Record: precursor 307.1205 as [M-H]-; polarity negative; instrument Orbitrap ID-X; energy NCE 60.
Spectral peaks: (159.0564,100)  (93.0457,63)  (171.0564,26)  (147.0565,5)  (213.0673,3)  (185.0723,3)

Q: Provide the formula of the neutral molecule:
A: C17H16N4O2
Q: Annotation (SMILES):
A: O=C(CCCc1nc(=O)c2ccccc2[nH]1)Nc1ccncc1
